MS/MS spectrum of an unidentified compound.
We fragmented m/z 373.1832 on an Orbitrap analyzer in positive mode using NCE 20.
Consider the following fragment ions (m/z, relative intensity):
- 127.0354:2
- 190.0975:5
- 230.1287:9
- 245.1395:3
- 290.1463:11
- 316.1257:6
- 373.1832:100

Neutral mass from [M+H]+: 373.1832 - 1.0073 = 372.1759 Da.
Candidate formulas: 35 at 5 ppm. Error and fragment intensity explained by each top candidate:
C10H20F4N10O +0.4 ppm, 86%
C20H22F2N4O -0.7 ppm, 100%
C15H28N6OS2 -1.8 ppm, 67%
C16H29N4O2PS +2.8 ppm, 78%
C15H25FN6O2S +4.2 ppm, 78%
Final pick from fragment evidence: C20H22F2N4O, at -0.7 ppm, RDBE 11.
Major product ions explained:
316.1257 C17H16F2N3O+, loss of C3H7N
290.1463 C16H18F2N3+, loss of C4H5NO
230.1287 C13H16N3O+, loss of C7H7F2N
190.0975 C10H12N3O+, loss of C10H11F2N
Explained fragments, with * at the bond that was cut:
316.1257 *C(=O)c1ccc(N2CCC(NCc3ccc(F)c(F)c3)C2)nc1
290.1463 *c1ccc(N2CCC(NCc3ccc(F)c(F)c3)C2)nc1
230.1287 *C1CCN(c2ccc(C(=O)NC3CC3)cn2)C1
The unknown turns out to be N-CYCLOPROPYL-6-(3-{[(3,4-DIFLUOROPHENYL)METHYL]AMINO}PYRROLIDIN-1-YL)PYRIDINE-3-CARBOXAMIDE; its formula is C20H22F2N4O and its SMILES is O=C(NC1CC1)c1ccc(N2CCC(NCc3ccc(F)c(F)c3)C2)nc1.
